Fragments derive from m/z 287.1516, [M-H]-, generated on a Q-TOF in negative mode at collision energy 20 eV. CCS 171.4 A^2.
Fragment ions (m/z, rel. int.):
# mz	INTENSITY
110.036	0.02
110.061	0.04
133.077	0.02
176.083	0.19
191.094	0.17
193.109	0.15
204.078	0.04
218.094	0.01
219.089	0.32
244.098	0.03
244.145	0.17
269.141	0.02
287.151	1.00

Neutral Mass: 288.1586
Precursor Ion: C15H19N4O2-
Formula: C15H20N4O2
Smiles: CC(C)C#CC(=O)N1CCCCC1c1[nH]ncc1C(N)=O
Name: 5-[1-(4-methylpent-2-ynoyl)piperidin-2-yl]-1H-pyrazole-4-carboxamide
